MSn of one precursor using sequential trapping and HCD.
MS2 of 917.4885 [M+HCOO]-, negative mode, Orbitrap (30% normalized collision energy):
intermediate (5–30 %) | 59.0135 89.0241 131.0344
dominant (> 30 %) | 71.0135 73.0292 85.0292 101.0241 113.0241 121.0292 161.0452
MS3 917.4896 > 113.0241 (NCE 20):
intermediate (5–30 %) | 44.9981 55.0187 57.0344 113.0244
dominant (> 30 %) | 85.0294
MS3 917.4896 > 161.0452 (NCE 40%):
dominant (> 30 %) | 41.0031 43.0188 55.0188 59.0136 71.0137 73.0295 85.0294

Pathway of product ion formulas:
C49H73O16- -(C44H68O13)-> C5H5O3-
C49H73O16- -(C43H64O11)-> C6H9O5-
1. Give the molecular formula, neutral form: C48H72O14
2. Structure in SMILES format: CC1(C)CC(OC(=O)c2ccccc2)C2(CO)C(O)CC3(C)C(=CCC4C5(C)CCC(OC6OCC(O)C(OC7OC(CO)C(O)C(O)C7O)C6O)C(C)(C)C5CCC43C)C2C1
